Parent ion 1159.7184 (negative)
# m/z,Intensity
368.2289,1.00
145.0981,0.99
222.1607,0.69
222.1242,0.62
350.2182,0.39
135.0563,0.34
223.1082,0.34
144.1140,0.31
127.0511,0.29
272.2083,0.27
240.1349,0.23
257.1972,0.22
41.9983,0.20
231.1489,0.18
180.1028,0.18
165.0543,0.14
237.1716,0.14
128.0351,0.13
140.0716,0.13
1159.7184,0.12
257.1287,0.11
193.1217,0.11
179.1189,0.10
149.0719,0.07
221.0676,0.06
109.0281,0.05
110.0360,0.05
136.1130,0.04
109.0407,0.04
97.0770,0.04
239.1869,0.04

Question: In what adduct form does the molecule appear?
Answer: [M-H]-
Question: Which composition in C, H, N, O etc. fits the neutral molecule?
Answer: C55H96N14O13
Question: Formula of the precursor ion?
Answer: C55H95N14O13-
Question: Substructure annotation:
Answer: carboxylic acid, amide, primary amine, benzene ring
Question: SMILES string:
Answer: CCC(C)C(NC(=O)C(CCC(=O)O)NC(=O)C(NC(=O)C(CCC(N)=O)NC(=O)C(N)CCCCN)C(C)CC)C(=O)NC(CCCCN)C(=O)NC(CCCCN)C(=O)NC(Cc1ccccc1)C(=O)NC(CCCCN)C(=O)O
Question: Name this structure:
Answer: Gap19
Question: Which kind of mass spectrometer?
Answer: Orbitrap ID-X, MSn scans merged into one pseudo-MS2
Question: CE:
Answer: merged NCE 20/40/45/60
